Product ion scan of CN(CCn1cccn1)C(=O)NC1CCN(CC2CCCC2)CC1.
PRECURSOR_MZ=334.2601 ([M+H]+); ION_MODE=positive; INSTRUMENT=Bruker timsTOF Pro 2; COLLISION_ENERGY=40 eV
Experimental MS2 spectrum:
dominant: m/z 209.1656 [C12H21N2O+]
intermediate: m/z 84.0814 [C5H10N+], 127.0875 [C6H11N2O+], 166.1598 [C11H20N+]
minor: m/z 83.0860 [C6H11+], 98.0971 [C6H12N+], 126.1030 [C6H12N3+]
Ion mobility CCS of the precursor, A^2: 181.5
